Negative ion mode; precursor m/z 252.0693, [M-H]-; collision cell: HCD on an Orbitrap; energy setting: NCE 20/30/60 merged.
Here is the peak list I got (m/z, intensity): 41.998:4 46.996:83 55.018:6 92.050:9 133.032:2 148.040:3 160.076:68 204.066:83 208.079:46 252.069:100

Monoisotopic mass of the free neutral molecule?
253.0773
Formula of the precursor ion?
C12H14NO3S-
For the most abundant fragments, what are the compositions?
208.079 C11H14NOS-, 204.066 C11H10NO3-, 160.076 C10H10NO-, 92.050 C6H6N-, 55.018 C3H3O-, 46.996 CH3S-, 41.998 CNO-
Fragment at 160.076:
C10H10NO-
Which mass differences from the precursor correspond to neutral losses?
CO2 (carbon dioxide) to 208.079, CH4S (methanethiol) to 204.066
Peaks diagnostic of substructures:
41.998 = cyanate
Formula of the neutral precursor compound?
C12H15NO3S
Rings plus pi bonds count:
6
Substructure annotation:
carboxylic acid, amide, thioether, benzene ring
Which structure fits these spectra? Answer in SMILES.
CSCC(C)C(=O)Nc1ccc(C(=O)O)cc1
